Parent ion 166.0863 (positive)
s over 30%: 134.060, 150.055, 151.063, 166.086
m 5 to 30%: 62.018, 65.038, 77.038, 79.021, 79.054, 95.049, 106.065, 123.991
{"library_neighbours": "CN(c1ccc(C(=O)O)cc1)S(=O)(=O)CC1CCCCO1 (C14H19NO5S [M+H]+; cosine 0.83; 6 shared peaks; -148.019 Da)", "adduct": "[M+H-H2O]+", "formula": "C9H13NO3", "smiles": "O=C(O)C1(C(=O)NC2CC2)CCC1", "instrument": "Orbitrap ID-X, MSn scans merged into one pseudo-MS2", "collision_energy": "NCE 20/30/40/60 merged"}
